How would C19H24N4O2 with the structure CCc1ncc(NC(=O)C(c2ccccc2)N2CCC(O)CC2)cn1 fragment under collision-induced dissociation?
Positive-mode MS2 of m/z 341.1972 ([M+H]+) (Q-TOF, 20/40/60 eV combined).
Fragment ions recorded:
MAJOR (above 30% of base peak) at m/z 190.123 [C12H16NO+]	212.119 [C13H14N3+]	341.198 [C19H25N4O2+].
MODERATE (5-30%) at m/z 91.055 [C7H7+]	102.092 [C5H12NO+]	107.061 [C6H7N2+]	130.066 [C9H8N+]	134.072 [C7H8N3+]	158.061 [C10H8NO+]	185.108 [C12H13N2+]	213.116 [C12H13N4+]	240.114 [C14H14N3O+]	323.188 [C19H23N4O+].
MINOR (below 5%) at m/z 84.082 [C5H10N+]	103.055 [C8H7+]	157.077 [C10H9N2+]	197.096.
